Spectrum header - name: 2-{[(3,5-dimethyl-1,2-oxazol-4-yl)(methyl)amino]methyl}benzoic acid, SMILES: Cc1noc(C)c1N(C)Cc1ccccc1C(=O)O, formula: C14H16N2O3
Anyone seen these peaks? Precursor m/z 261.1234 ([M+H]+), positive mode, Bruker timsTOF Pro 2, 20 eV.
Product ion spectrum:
135.0443 / 100, 220.0970 / 32, 261.1237 / 27, 202.0867 / 25, 125.0713 / 23, 85.0526 / 23, 160.0760 / 22, 126.0789 / 17, 86.0604 / 13, 127.0864 / 7,
133.0287 / 6, 128.0945 / 6, 201.1022 / 5, 148.0760 / 4, 174.0915 / 3, 97.0762 / 3
